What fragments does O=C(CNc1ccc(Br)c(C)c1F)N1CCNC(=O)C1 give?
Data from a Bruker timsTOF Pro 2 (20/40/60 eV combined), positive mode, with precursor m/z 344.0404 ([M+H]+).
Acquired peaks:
strong (>30%): 215.9824 [C8H8BrFN+]
medium (5-30%): 90.0473 136.0562 [C8H7FN+] 168.9634 [C7H6Br+] 344.0408 [C13H16BrFN3O2+]
weak (<5%): 89.0402 101.0719 [C4H9N2O+] 116.0489 [C8H6N+] 117.0586 218.0617 [C12H9FNO2+]
CCS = 231.9
